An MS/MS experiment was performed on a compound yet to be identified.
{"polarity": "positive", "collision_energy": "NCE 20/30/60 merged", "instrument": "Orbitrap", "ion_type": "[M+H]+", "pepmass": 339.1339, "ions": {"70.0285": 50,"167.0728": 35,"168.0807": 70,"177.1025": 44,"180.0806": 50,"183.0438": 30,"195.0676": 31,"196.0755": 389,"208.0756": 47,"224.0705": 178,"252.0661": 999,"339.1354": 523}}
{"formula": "C19H18N2O4", "smiles": "c1cc2c(cc1C(=O)N1CCOCC1)N(C)C(=O)c1ccccc1O2"}
